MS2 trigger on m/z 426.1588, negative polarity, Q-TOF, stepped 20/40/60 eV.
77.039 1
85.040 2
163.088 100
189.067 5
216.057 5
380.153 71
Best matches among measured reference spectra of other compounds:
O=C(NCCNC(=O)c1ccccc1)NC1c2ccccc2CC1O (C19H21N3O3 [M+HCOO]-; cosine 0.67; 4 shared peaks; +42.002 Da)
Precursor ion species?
[M+HCOO]-
Which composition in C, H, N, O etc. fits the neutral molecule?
C20H20FN5O2
Canonical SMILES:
O=C(NCCNC(=O)c1ccccc1)NCc1ccc(-n2ccnc2)c(F)c1
Putative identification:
N-{2-[({[3-fluoro-4-(1H-imidazol-1-yl)phenyl]methyl}carbamoyl)amino]ethyl}benzamide
